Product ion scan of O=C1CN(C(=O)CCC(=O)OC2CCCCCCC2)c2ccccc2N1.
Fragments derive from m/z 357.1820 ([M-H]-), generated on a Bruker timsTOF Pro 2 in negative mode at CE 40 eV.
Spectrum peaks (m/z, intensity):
133.0411 / 1.00 [C7H5N2O-], 147.0569 / 0.81 [C8H7N2O-], 117.0467 / 0.40 [C7H5N2-], 229.0629 / 0.34 [C12H9N2O3-]
145.0409 / 0.16 [C8H5N2O-], 99.0091 / 0.13 [C4H3O3-], 129.0452 / 0.11 [C8H5N2-], 201.0663 / 0.09 [C11H9N2O2-]
185.0716 / 0.06 [C11H9N2O-], 157.0772 / 0.03 [C10H9N2-], 132.0337 / 0.03 [C7H4N2O-], 159.0567 / 0.02 [C9H7N2O-]
CCS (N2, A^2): 181.7
